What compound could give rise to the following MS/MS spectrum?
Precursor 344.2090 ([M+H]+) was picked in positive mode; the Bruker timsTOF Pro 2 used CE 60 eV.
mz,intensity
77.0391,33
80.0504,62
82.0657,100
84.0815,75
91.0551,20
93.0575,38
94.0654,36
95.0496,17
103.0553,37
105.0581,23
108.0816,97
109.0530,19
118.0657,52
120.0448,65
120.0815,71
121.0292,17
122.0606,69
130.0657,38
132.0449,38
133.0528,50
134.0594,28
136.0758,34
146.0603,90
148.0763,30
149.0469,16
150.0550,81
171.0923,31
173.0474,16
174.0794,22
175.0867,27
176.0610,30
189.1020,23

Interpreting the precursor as [M+H]+ gives M = 344.2090 - 1.0073, i.e. 343.2017 Da.
Formula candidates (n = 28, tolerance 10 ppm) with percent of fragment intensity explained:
C15H26FN5O3 -0.7 ppm, 81%
C16H30N3O3P -2.2 ppm, 80%
C18H25N5O2 +2.6 ppm, 98%
C13H26ClN9 +5.1 ppm, 82%
Formula C18H25N5O2 matches the most product ion signal (+2.6 ppm, 9 rings plus double bonds).
Which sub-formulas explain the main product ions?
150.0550 C8H8NO2+, loss of C10H18N4
146.0603 C9H8NO+, loss of C9H18N4O
122.0606 C7H8NO+, loss of C11H18N4O
120.0815 C8H10N+, loss of C10H16N4O2
108.0816 C7H10N+, loss of C11H16N4O2
84.0815 C5H10N+, loss of C13H16N4O2; tetrahydropyridinium (piperidine type)
82.0657 C5H8N+, loss of C13H18N4O2
Substructures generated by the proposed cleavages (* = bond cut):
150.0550 *COc1ccccc1NC(*)=O
122.0606 *COc1ccccc1N*
84.0815 *C1CCNCC1
82.0657 *C1CCNCC1
The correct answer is 5-methyl-1-(piperidin-4-yl)-N-(2-propoxyphenyl)-1H-1,2,3-triazole-4-carboxamide, C18H25N5O2, SMILES O(CCC)c1ccccc1NC(=O)c1nnn(C2CCNCC2)c1C.
